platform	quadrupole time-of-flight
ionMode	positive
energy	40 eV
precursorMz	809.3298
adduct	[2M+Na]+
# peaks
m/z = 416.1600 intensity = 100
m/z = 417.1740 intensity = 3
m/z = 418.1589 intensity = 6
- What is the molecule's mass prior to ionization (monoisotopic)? 393.1722
- Formula: C19H27N3O4S
